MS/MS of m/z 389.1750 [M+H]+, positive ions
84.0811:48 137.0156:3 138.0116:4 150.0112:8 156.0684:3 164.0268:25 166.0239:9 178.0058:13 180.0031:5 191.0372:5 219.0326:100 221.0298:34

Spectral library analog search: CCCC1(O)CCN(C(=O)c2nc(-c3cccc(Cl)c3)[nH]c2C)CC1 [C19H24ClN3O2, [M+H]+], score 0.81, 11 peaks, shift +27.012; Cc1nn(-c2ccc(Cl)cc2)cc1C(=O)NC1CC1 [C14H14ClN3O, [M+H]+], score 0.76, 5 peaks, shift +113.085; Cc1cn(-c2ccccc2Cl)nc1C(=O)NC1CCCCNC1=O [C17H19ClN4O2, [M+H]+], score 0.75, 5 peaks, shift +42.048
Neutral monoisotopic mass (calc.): 388.1666
Formula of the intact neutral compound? C20H25ClN4O2
Major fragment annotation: 219.0326 C11H8ClN2O+; 191.0372 C10H8ClN2+; 156.0684 C10H8N2+; 84.0811 C5H10N+
Structural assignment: CCNC(=O)CC1CCCCN1C(=O)c1nc(-c2cccc(Cl)c2)[nH]c1C
MS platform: Bruker timsTOF Pro 2
Collision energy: 60 eV
Collision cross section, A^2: 196.0
